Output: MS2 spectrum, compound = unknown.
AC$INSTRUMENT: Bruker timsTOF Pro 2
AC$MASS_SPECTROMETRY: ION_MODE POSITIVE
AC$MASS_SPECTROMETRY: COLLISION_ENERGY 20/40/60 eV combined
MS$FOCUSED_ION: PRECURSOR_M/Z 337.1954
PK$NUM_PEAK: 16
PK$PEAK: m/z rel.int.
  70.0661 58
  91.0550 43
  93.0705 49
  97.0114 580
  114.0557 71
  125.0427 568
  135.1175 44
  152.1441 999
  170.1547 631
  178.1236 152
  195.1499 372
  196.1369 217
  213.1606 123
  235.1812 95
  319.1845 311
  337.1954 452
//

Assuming [M+H]+, subtracting the adduct gives 337.1954 - 1.0073 = 336.1881 Da for the neutral.
Considering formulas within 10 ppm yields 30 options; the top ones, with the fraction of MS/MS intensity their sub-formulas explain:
C15H29FN2O3S -0.5 ppm, 93%
C18H28N2O2S +2.9 ppm, 100%
C11H25FN8OS +7.5 ppm, 98%
With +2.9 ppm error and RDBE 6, C18H28N2O2S fits the fragments better than the alternatives.
With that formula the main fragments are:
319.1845 C18H27N2OS+, loss of water (H2O)
235.1812 C14H23N2O+, loss of C4H6OS
213.1606 C11H21N2O2+, loss of C7H8S
195.1499 C11H19N2O+, loss of C7H10OS
178.1236 C11H16NO+, loss of C7H13NOS
170.1547 C10H20NO+, loss of C8H9NOS
152.1441 C10H18N+, loss of C8H11NO2S
125.0427 C7H9S+, loss of C11H20N2O2
97.0114 C5H5S+, loss of C13H24N2O2
Identified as CCC(NC(=O)N1CCCC1C1CCCCC1O)c1cccs1 (molecular formula C18H28N2O2S).
